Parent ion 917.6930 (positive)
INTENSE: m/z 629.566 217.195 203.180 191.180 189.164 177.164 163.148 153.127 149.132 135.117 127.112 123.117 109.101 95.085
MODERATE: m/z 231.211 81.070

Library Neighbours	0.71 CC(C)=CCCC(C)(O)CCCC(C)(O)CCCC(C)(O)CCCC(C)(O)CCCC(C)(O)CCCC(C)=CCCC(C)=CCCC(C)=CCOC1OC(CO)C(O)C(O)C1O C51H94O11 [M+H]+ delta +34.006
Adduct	[M+H]+
Formula	C51H96O13
Class	Polyterpenoids
Smiles	CC(C)=CCCC(C)(O)CCCC(C)(O)CCCC(C)(O)CCCC(C)(O)CCCC(C)(O)CCCC(C)(O)C(O)CCC(C)=CCCC(C)=CCOC1OC(CO)C(O)C(O)C1O
Instrument	Orbitrap ID-X
Collision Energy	20% (normalized)
